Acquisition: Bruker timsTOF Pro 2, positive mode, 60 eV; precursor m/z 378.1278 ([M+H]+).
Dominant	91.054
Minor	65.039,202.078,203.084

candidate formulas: C19H13F2N7 (+1.3 ppm), C21H19N3O2S (+1.9 ppm), C15H27ClF3NS2 (-5.4 ppm); 117 CHNOPSFCl formulas within 10 ppm
formula: C21H19N3O2S
fragments: 91.054 C7H7+
smiles: Cc1ccc2c(CSc3nnc(C)n3Cc3ccccc3)cc(=O)oc2c1
